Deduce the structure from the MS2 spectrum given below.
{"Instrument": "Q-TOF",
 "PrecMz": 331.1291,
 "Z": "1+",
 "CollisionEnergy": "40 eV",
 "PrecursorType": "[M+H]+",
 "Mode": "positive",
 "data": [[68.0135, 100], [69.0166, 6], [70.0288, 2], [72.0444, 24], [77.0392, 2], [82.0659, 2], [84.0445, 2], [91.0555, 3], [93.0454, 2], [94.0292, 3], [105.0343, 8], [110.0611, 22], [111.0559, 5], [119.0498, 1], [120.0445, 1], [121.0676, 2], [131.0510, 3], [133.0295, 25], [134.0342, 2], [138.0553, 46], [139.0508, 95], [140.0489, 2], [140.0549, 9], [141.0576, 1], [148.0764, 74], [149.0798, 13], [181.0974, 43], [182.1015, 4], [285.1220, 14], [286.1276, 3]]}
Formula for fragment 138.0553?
C7H8NO2+
Are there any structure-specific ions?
91.0555 = benzyl/tropylium
Formula:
C17H18N2O5
List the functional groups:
carboxylic acid, amide, benzene ring
SMILES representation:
CC(C)c1cc(C(=O)N2CCOc3ccccc3C2C(=O)O)on1
